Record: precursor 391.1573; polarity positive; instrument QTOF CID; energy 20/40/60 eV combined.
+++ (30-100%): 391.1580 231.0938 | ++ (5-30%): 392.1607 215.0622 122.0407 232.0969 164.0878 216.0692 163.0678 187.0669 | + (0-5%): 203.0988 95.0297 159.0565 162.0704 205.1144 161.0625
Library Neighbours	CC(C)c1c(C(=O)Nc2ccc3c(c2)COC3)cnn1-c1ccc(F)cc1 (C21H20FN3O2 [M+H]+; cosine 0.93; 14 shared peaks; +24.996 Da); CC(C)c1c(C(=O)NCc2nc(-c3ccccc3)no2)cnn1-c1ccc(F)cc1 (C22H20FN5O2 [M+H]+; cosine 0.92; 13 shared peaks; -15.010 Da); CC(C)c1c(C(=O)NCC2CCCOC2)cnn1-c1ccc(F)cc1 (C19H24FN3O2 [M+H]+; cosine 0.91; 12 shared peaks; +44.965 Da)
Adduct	[M+H]+
Formula	C22H19FN4O2
Smiles	o1cncc1-c1ccc(NC(=O)c2cnn(-c3ccc(F)cc3)c2C(C)C)cc1
